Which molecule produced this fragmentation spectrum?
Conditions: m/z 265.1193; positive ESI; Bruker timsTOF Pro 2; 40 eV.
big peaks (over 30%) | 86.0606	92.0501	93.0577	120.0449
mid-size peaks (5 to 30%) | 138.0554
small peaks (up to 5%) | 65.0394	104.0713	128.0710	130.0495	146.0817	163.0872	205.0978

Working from [M+H]+: M = 265.1193 - 1.0073 = 264.1120 Da.
A 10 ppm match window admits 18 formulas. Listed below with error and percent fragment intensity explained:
C13H16N2O4 +3.8 ppm, 99%
C11H13FN6O -5.5 ppm, 90%
C7H17N6O3P +7.8 ppm, 67%
Peak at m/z 104.0713: consistent with C4H10NO2+ from C13H16N2O4, impossible for C11H13FN6O.
Formula C13H16N2O4 matches the most product ion signal (+3.8 ppm, 7 rings plus double bonds).
Fragment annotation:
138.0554 C7H8NO2+, loss of C6H9NO2
120.0449 C7H6NO+, loss of C6H11NO3
93.0577 C6H7N+, loss of C7H10NO4
92.0501 C6H6N+, loss of C7H11NO4
86.0606 C4H8NO+, loss of C9H9NO3
Note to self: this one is O=C(O)CC1COCCN1C(=O)Cc1cccnc1, C13H16N2O4.
